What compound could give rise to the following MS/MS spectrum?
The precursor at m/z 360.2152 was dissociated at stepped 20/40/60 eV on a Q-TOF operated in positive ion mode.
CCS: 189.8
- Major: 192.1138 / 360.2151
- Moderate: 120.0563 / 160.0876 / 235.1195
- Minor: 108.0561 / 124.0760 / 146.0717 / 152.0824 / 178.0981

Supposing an [M+H]+ ion, M works out to 360.2152 - 1.0073 = 359.2079 Da.
The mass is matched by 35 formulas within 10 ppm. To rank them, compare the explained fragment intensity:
C17H25N7O2 +2.6 ppm, 100%
C21H29NO4 -4.8 ppm, 100%
C15H24F3N7 +9.5 ppm, 100%
Fragment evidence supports C17H25N7O2 and C21H29NO4 equally; accepted formula C17H25N7O2 at +2.6 ppm with RDBE 9.
Fragments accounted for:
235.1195 C11H15N4O2+, loss of C6H11N3
192.1138 C10H14N3O+, loss of C7H12N4O
160.0876 C9H10N3+, loss of C8H16N4O2
152.0824 C7H10N3O+, loss of C10H16N4O
146.0717 C8H8N3+, loss of C9H18N4O2
124.0760 C7H10NO+, loss of C10H16N6O
120.0563 C6H6N3+, loss of C11H20N4O2
Fragment-to-structure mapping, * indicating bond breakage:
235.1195 *C(=O)NCC1CC(OC)CN1c1ccncn1
192.1138 *CC1CC(OC)CN1c1ccncn1
160.0876 *CC1CC(*)CN1c1ccncn1
152.0824 *C(=O)c1nnn(C(C)C)c1C
Annotation: COC1CC(CNC(=O)c2nnn(C(C)C)c2C)N(c2ccncn2)C1, C17H25N7O2
